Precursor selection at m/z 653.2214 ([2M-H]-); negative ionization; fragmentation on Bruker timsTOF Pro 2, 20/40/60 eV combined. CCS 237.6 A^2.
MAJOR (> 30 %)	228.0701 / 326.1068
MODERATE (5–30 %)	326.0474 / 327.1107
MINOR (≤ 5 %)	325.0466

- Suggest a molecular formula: C15H21NO5S
- Molecular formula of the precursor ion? C30H41N2O10S2-
- Formula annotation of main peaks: 326.1068 C15H20NO5S-, 228.0701 C10H14NO3S-
- Degrees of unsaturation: 6
- Substructures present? carboxylic acid, methoxy, sulfonamide, benzene ring
- Please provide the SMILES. c1c(C)cc(C)c(S(=O)(=O)N(C)C2CC(C(=O)O)C2)c1OC
